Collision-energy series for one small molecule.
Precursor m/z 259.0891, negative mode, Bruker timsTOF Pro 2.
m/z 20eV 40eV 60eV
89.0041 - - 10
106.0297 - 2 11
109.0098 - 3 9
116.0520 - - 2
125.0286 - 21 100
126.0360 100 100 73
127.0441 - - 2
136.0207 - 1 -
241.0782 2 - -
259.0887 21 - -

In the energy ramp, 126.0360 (C6H5FNO-) starts as the base peak and 125.0286 (C6H4FNO-) ends as it.
By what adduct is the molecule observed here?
[M-H]-
MS2 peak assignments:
126.0360 C6H5FNO-; 125.0286 C6H4FNO-; 106.0297 C6H4NO-
Give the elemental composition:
C14H13FN2O2
Give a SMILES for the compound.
O=C(CCc1ccccn1)Nc1cc(F)ccc1O
Molecule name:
N-(5-fluoro-2-hydroxyphenyl)-3-(pyridin-2-yl)propanamide
